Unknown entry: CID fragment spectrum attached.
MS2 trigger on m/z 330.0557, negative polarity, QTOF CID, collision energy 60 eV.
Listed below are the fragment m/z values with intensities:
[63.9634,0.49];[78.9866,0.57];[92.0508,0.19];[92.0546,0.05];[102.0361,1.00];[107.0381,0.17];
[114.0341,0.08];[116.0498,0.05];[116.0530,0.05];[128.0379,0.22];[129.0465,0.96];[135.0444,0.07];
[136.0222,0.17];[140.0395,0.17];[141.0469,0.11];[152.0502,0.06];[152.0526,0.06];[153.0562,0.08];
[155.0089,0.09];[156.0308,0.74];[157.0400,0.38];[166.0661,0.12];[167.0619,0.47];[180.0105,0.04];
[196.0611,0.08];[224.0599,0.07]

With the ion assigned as [M-H]-, the free molecule has mass 330.0557 + 1.0073 = 331.0630.
Candidates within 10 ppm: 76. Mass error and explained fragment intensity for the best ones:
C15H13N3O4S +0.9 ppm, 100%
C12H14FN3O5S -2.5 ppm, 100%
C10H14ClN7O2S +3.5 ppm, 100%
C9H14N7O3PS +4.0 ppm, 100%
C13H18NO5PS -4.1 ppm, 99%
Fragment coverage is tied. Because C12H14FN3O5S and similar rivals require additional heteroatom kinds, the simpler C15H13N3O4S is chosen (+0.9 ppm; RDBE 11).
How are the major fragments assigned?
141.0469 C9H5N2-, loss of C6H7NO4S
78.9866 CH3O2S-, loss of C14H9N3O2
63.9634 O2S-, loss of C15H12N3O2
Solution: N-[1-(2-methanesulfonylphenyl)-1H-pyrazol-4-yl]furan-3-carboxamide (C15H13N3O4S), SMILES CS(=O)(=O)c1ccccc1-n1cc(NC(=O)c2ccoc2)cn1.
